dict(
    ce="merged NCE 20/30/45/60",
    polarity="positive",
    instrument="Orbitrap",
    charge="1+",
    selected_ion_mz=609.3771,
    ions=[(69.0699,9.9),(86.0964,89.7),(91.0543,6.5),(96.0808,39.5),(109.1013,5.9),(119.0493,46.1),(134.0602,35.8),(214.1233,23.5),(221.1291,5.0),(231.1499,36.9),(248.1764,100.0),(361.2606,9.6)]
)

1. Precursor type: [M+H]+
2. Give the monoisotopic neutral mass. 608.3686
3. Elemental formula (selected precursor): C33H49N6O5+
4. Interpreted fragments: 248.1764 C14H22N3O+; 231.1499 C14H19N2O+; 214.1233 C14H16NO+; 134.0602 C8H8NO+; 119.0493 C8H7O+; 96.0808 C6H10N+; 86.0964 C5H12N+; 69.0699 C5H9+
5. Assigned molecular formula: C33H48N6O5
6. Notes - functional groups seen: amide, primary amine, benzene ring, piperidine
7. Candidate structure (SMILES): CCC(C)C(NC(=O)C(CC1CCCCC1)NC(=O)c1ccno1)C(=O)NCc1cccc(C(=O)N2CCC(CN)CC2)c1
